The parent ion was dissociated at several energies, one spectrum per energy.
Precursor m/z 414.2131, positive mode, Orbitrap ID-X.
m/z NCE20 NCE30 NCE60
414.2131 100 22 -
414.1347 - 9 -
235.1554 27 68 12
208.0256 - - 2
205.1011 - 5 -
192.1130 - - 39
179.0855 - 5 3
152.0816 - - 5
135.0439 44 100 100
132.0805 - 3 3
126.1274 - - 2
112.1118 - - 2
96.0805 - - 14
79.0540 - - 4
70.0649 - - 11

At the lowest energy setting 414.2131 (C21H28N5O4+) is the base peak; at the highest, 135.0439 (C8H7O2+) is.
Adduct: [M+H]+
Fragments: 235.1554 C12H19N4O+, 192.1130 C10H14N3O+, 135.0439 C8H7O2+, 96.0805 C6H10N+, 70.0649 C4H8N+
Formula: C21H27N5O4
Smiles: Cn1nc(C2CCN(CC(=O)NCc3ccc4c(c3)OCO4)CC2)n(C2CC2)c1=O
